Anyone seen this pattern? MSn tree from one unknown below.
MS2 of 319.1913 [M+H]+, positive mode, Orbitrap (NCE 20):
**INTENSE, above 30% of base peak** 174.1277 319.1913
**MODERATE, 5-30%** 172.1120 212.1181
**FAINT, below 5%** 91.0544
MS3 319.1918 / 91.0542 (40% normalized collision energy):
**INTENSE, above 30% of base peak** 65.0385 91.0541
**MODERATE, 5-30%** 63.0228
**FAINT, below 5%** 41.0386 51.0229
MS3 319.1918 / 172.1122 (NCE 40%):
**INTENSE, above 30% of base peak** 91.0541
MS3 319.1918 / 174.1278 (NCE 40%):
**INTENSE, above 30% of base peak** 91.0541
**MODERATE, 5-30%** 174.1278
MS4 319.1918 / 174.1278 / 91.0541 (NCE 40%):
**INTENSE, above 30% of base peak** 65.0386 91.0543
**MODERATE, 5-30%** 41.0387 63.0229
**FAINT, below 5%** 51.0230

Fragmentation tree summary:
C20H23N4+, minus C13H16N4 gives C7H7+
C20H23N4+, minus C8H9N3 gives C12H14N+
C20H23N4+, minus C8H7N3 gives C12H16N+, minus C5H9N gives C7H7+
Q: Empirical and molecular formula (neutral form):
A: C20H22N4
Q: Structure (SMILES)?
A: c1ccc(CN2CCC(Nc3ncnc4ccccc34)CC2)cc1
Q: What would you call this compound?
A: N-(1-benzylpiperidin-4-yl)quinazolin-4-amine
